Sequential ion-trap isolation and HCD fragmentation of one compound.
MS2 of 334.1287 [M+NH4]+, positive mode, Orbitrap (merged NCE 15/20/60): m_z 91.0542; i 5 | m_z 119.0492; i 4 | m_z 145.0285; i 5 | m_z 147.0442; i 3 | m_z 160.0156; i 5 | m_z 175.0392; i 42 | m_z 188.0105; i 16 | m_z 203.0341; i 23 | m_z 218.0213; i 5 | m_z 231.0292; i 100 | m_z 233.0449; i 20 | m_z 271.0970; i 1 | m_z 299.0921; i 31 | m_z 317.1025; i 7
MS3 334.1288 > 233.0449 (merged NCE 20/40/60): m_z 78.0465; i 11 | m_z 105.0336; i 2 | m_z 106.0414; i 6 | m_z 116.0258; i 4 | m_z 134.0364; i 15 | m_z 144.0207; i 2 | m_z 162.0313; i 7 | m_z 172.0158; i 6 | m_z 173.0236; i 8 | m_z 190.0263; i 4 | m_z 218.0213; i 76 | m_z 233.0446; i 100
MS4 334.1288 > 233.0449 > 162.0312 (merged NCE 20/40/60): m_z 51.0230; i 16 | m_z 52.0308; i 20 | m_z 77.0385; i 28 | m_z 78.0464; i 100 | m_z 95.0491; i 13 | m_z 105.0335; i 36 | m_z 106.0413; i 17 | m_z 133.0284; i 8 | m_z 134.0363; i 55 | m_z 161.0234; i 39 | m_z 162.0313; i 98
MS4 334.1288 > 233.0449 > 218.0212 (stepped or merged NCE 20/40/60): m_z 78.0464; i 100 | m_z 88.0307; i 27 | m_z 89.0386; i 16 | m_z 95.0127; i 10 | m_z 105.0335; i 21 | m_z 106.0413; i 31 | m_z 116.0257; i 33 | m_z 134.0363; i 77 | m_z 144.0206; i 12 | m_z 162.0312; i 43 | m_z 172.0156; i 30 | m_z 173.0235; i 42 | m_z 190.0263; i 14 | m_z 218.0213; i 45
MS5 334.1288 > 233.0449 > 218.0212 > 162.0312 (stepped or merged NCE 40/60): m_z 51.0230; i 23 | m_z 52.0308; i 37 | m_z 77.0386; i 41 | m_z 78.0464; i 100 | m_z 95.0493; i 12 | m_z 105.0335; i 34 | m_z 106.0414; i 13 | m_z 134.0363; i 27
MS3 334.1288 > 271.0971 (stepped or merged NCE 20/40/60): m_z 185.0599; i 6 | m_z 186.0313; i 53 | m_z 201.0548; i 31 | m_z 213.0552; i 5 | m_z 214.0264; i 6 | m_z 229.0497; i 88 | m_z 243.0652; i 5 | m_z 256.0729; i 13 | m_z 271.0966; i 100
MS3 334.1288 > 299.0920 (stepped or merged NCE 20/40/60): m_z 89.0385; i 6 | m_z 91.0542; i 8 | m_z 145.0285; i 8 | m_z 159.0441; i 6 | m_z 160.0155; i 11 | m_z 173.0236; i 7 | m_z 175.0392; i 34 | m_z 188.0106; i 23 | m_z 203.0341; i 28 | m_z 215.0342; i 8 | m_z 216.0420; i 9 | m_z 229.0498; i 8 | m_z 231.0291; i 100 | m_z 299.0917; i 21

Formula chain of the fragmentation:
C17H20NO6+ -(C5H11NO)-> C12H9O5+ -(CH3)-> C11H6O5+ -(C2O2)-> C9H6O3+
C17H20NO6+ -(CH5NO2)-> C16H15O4+
C17H20NO6+ -(H5NO)-> C17H15O5+
Molecular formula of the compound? C17H16O6
Which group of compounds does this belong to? Phenylpropanoids and polyketides > Coumarins and derivatives > Furanocoumarins
NPClassifier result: Shikimates and Phenylpropanoids > Coumarins > Furocoumarins
Write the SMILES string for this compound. C=C(C)C(O)COc1c2ccoc2c(OC)c2oc(=O)ccc12
Compound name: Apaensin
